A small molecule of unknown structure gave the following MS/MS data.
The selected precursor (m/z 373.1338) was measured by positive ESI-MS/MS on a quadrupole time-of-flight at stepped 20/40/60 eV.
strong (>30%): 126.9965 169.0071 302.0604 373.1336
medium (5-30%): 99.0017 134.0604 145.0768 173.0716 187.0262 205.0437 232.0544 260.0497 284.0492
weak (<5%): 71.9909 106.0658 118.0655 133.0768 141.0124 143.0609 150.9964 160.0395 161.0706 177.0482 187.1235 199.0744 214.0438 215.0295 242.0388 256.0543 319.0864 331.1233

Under [M+H]+, neutral M equals 373.1338 - 1.0073 = 372.1265 Da.
Against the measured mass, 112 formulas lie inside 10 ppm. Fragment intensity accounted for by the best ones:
C11H20N10OS2 +0.6 ppm, 76%
C18H17F5N2O +1.1 ppm, 63%
C10H22ClFN8O2S +1.7 ppm, 64%
C18H20N4O3S +2.5 ppm, 98%
C17H22ClFN2O4 +3.5 ppm, 93%
Consensus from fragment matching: C18H20N4O3S (+2.5 ppm error, RDBE 11).
Explained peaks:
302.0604 C14H12N3O3S+, loss of C4H9N
260.0497 C12H10N3O2S+, loss of C6H11NO
173.0716 C10H9N2O+, loss of C8H12N2O2S
169.0071 C6H5N2O2S+, loss of C12H16N2O
134.0604 C8H8NO+, loss of C10H13N3O2S
126.9965 C4H3N2OS+, loss of C14H18N2O2
99.0017 C3H3N2S+, loss of C15H18N2O3
For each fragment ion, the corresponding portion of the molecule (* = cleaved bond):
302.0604 *C(=O)c1ccc(C)c(NC(=O)c2csc(NC(C)=O)n2)c1
169.0071 *C(=O)c1csc(NC(C)=O)n1
99.0017 *Nc1nc(*)cs1
Spectrum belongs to N-{5-[(cyclopropylmethyl)carbamoyl]-2-methylphenyl}-2-acetamido-1,3-thiazole-4-carboxamide (C18H20N4O3S); structure given as CC(=O)Nc1nc(C(=O)Nc2cc(C(=O)NCC3CC3)ccc2C)cs1.
